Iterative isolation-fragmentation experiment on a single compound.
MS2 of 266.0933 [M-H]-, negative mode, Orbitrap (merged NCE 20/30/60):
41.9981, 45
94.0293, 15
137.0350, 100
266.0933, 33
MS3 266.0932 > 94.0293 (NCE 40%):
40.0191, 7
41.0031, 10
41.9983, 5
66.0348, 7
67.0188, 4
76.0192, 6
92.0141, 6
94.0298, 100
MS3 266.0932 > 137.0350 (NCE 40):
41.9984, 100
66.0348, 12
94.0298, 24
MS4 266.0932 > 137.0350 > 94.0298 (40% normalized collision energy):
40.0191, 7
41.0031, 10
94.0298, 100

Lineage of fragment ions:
C15H12N3O2- -(C10H8N2O)-> C5H4NO-
C15H12N3O2- -(C9H7N)-> C6H5N2O2- -(CHNO)-> C5H4NO-
Question: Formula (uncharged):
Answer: C15H13N3O2
Question: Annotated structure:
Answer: [nH]1ccc(C(=O)NCc2cc3ccccc3[nH]2)cc1=O
